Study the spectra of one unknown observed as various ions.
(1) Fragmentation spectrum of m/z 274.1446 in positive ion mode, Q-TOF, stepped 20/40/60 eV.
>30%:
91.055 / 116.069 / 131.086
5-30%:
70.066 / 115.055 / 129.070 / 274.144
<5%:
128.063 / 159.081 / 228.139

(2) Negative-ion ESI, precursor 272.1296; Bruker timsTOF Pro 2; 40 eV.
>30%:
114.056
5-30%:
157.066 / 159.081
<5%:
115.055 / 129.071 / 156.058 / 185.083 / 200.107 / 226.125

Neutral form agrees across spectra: 273.1373 from 274.1446 as [M+H]+; 273.1369 from 272.1296 as [M-H]-.
1. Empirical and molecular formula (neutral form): C16H19NO3
2. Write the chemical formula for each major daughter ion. from the [M-H]- precursor, 159.081 C11H11O-; 157.066 C11H9O-; 129.071 C10H9-; 114.056 C5H8NO2-
3. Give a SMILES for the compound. O=C(O)C1CCCN1C(=O)C1CCc2ccccc2C1
